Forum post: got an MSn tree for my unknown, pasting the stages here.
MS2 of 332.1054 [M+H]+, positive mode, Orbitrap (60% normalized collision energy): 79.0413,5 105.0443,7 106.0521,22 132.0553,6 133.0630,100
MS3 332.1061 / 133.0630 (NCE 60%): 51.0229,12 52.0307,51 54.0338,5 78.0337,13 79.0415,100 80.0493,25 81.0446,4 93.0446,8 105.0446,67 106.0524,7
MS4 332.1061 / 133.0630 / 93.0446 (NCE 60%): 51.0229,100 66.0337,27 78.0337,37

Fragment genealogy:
C16H18N3O3S+, minus C9H11O3S gives C7H7N3+, minus C2H2N gives C5H5N2+
Question: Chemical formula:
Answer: C16H17N3O3S
Question: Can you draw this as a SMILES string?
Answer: CCOc1ccc(S(=O)(=O)Nc2ccn3nccc3c2)cc1C
